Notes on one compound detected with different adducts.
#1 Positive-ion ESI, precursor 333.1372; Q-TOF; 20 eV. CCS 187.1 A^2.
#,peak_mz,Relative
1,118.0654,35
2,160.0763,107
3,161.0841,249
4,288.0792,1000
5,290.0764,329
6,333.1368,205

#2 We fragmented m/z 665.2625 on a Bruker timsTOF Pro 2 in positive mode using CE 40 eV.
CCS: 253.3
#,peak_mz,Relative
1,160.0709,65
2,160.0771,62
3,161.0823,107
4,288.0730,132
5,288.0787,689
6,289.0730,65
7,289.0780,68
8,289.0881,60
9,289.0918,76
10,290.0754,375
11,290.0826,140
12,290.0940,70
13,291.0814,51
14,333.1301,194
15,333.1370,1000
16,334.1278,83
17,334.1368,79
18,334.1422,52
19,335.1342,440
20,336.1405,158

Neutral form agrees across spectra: 332.1299 from 333.1372 as [M+H]+; 332.1276 from 665.2625 as [2M+H]+.
1. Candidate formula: C18H21ClN2O2
2. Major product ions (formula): from the [M+H]+ precursor, 288.0792 C16H15ClNO2+, 160.0763 C10H10NO+, 118.0654 C8H8N+
3. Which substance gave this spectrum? 2-(2-chlorophenoxy)-N-({4-[(dimethylamino)methyl]phenyl}methyl)acetamide
4. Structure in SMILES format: CN(C)Cc1ccc(CNC(=O)COc2ccccc2Cl)cc1
